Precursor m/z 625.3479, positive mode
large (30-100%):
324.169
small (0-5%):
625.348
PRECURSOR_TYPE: [2M+Na]+
Mass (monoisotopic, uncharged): 301.1790
MolecularFormula: C17H23N3O2
Determine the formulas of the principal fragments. 324.169 C17H23N3NaO2+
Instrument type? Bruker timsTOF Pro 2
Which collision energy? 20 eV
Collision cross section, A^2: 236.8
